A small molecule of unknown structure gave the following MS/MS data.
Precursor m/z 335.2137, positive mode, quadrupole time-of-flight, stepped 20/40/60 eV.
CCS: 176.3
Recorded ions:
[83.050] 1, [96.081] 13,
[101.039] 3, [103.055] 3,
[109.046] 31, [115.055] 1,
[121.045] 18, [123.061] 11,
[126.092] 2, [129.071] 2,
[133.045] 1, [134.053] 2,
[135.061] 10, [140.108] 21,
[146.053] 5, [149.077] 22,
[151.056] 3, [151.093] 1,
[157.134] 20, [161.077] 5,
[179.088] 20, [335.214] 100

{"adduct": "[M+H]+", "neutral_mass": "334.2057", "precursor_ion": "C19H28FN2O2+", "diagnostic_ions": "109.046 = fluorobenzyl", "formula": "C19H27FN2O2", "rdbe": "7", "groups": "amide; tertiary amine; benzene ring; piperidine; aryl fluoride", "smiles": "C1COCCC1(NC(=O)CC1CCN(C)CC1)c1ccc(F)cc1"}
